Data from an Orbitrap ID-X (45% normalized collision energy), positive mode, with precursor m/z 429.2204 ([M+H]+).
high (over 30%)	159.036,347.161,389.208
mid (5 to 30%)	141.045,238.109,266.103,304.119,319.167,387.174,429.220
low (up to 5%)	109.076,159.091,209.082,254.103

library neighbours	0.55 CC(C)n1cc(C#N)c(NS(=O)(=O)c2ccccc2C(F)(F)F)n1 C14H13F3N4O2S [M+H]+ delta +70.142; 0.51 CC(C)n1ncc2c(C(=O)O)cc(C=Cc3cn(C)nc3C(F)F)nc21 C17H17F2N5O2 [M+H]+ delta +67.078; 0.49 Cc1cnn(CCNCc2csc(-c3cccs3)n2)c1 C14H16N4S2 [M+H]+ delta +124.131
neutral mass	428.2136
candidate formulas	C22H34FO5P (+0.8 ppm), C27H28F4 (+1.0 ppm), C22H26F2N6O (-1.1 ppm), C11H28F4N8O5 (+2.9 ppm), C23H37ClO3S (-4.8 ppm); 58 CHNOPSFCl formulas within 5 ppm
formula	C22H26F2N6O
neutral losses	C3H6 (propene) to 387.174
smiles	CC(C)n1c(N2CC3CN(C(=O)c4cn(C)nc4C(F)F)CC3C2)nc2ccccc21
